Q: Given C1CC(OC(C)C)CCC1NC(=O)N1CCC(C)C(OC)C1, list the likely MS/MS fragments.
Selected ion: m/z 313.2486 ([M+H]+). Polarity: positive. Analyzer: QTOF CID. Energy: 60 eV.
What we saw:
Large at m/z 79.0546 [C6H7+]; 81.0705 [C6H9+]; 98.0968 [C6H12N+].
Medium at m/z 70.0654 [C4H8N+]; 77.0388 [C6H5+]; 82.0664 [C5H8N+]; 84.0807 [C5H10N+]; 96.0812 [C6H10N+]; 114.0561 [C5H8NO2+].
Small at m/z 82.0293 [C4H4NO+]; 96.0442 [C5H6NO+]; 97.0889 [C6H11N+].
